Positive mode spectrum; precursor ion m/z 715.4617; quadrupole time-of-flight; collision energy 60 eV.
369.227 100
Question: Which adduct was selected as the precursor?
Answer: [2M+Na]+
Question: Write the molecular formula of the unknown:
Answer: C19H30N4O2
